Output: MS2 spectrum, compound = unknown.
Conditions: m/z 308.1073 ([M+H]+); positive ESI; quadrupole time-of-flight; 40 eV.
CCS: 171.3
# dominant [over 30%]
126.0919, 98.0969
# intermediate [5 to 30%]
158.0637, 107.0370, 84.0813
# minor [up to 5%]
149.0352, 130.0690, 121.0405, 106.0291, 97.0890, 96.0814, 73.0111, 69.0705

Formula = C14H17N3O3S
Smiles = Cc1occc1-c1nnc(SCC2CCCN(C)C2=O)o1
